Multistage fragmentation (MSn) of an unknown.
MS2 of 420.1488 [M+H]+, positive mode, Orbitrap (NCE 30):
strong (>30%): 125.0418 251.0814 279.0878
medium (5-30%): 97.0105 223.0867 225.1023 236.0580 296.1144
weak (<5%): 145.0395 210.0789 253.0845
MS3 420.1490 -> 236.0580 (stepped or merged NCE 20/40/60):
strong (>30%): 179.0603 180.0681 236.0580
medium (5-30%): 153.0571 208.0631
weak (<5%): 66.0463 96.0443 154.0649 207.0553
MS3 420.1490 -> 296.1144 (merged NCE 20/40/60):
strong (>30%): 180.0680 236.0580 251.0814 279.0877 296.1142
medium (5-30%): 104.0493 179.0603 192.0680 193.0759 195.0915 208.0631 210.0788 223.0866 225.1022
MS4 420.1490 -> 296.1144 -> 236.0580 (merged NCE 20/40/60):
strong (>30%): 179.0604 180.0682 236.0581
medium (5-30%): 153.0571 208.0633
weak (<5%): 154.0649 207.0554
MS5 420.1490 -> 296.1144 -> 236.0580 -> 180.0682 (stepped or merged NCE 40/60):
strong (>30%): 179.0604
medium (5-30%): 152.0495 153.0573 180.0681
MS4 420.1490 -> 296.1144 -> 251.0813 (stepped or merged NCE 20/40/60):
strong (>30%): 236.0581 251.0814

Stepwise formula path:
C22H22N5O2S+ -(C7H8S)-> C15H14N5O2+
1. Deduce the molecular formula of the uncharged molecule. C22H21N5O2S
2. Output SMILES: CCC(NC(=O)c1nnn(-c2ccccc2OC)c1-c1ccccn1)c1cccs1
